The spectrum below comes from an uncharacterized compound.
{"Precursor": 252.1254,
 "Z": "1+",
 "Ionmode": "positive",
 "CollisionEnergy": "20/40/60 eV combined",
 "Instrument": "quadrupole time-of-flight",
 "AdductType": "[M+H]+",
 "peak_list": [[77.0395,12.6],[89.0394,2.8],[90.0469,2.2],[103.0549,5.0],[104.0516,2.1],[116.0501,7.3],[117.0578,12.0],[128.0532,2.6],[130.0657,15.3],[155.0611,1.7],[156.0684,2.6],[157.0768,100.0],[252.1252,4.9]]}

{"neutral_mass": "251.1171", "formula": "C14H13N5", "groups": "aniline nitrogen; benzene ring; pyrazole", "smiles": "c1(CNc2cnccn2)ccn(-c2ccccc2)n1", "name": "N-[(1-phenyl-1H-pyrazol-3-yl)methyl]pyrazin-2-amine"}
